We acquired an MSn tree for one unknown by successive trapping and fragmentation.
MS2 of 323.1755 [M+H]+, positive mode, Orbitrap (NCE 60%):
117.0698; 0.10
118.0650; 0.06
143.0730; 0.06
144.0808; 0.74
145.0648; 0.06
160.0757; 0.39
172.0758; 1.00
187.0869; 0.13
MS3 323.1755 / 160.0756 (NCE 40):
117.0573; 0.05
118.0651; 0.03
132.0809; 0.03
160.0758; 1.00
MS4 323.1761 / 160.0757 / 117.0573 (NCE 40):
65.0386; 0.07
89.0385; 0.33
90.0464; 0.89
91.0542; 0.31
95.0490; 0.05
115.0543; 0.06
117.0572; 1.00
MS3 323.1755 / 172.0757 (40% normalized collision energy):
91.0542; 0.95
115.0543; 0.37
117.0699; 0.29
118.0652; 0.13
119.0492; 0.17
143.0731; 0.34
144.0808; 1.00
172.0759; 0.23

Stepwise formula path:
C20H23N2O2+, minus C10H13NO gives C10H10NO+, minus C2H3O gives C8H7N+
C20H23N2O2+, minus C9H13NO gives C11H10NO+
Question: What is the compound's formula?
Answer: C20H22N2O2
Question: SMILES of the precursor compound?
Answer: Cc1ccc2[nH]c(CNCCCOc3ccccc3)cc(=O)c2c1
